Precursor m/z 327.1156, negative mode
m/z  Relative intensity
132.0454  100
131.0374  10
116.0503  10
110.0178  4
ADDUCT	[M-H]-
FORMULA	C18H17FN2O3
FRAGMENTS	132.0454 C8H6NO-, 131.0374 C8H5NO-, 116.0503 C8H6N-, 110.0178 C6H3FO-
SMILES	COc1cc(C(=O)NCCN2C(=O)Cc3ccccc32)ccc1F
INSTRUMENT	Bruker timsTOF Pro 2
COLLISION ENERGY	60 eV
CCS	174.9
